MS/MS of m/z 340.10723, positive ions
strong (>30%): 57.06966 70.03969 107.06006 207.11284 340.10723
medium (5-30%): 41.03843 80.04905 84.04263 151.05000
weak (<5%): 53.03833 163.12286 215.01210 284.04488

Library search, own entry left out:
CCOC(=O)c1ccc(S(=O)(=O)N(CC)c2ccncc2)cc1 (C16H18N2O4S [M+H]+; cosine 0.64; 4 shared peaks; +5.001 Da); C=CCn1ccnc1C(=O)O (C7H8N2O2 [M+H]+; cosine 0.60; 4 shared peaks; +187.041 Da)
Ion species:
[M+H]+
Composition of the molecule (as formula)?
C13H17N5O4S
Best-matching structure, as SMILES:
CCCCOC(=O)Nc1ccc(S(=O)(=O)Nn2cnnc2)cc1
Instrument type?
Orbitrap ID-X
Collision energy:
NCE 20/30/60 merged
